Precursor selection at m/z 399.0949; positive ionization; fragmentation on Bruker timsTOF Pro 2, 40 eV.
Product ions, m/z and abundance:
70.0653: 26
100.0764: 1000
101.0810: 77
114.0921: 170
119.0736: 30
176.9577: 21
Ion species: [M+H]+. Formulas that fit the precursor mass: C23H17ClF2O2 (-2.2 ppm), C18H20ClFN2O3S (+2.3 ppm), C11H19F4N2O7P (+2.6 ppm), C21H16F2N2O2S (-6.1 ppm), C10H21ClF2N4O6S (+9.5 ppm); 218 CHNOPSFCl formulas within 10 ppm. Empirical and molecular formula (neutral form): C18H20ClFN2O3S. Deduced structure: N(CCN1CCOCC1)(c1ccccc1)S(=O)(=O)c1ccc(F)c(Cl)c1.
